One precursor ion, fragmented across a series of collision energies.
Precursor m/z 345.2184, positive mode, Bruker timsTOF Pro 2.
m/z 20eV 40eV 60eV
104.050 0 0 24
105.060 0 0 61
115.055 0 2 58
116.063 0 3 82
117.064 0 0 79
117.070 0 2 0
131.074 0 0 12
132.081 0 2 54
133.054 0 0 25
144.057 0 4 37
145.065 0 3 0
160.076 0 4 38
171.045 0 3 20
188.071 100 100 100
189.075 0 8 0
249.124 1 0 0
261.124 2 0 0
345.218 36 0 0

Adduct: [M+H]+
Formula: C20H28N2O3
Smiles: CC(C)(C)C1CCN(C(=O)c2ccc3c(c2)CCCC(=O)N3)CCO1
